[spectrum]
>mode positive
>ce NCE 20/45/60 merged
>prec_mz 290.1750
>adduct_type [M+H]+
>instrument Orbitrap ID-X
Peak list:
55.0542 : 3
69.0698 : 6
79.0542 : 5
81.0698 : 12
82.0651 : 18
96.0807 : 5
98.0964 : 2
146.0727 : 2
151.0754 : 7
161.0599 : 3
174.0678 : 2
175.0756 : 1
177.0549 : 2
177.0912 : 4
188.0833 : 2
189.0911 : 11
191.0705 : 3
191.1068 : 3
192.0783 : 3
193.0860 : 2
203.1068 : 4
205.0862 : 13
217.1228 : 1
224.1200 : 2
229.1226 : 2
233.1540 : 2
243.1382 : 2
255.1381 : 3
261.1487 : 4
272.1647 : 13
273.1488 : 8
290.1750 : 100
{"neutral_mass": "289.1678", "precursor_ion": "C17H24NO3+", "fragments": "273.1488 C17H21O3+, 272.1647 C17H22NO2+, 205.0862 C12H13O3+, 189.0911 C12H13O2+, 151.0754 C9H11O2+, 82.0651 C5H8N+, 81.0698 C6H9+, 69.0698 C5H9+", "formula": "C17H23NO3", "smiles": "COc1cc2c(cc1OC)C(=O)C(CC1CCNCC1)C2"}
